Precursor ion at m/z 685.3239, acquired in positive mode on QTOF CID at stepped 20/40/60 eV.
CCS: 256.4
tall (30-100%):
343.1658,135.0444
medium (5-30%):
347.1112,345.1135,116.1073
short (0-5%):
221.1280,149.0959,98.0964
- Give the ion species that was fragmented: [2M+H]+
- What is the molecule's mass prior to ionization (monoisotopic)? 342.1580
- Which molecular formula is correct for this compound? C19H22N2O4
- Informative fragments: 135.0444 = methylenedioxybenzyl or methoxybenzoyl
- Substructures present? urea, benzene ring
- Proposed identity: 3-[(1,3-dioxaindan-5-yl)methyl]-1-{[3-(propan-2-yloxy)phenyl]methyl}urea
- SMILES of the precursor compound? CC(C)Oc1cccc(CNC(=O)NCc2ccc3c(c2)OCO3)c1
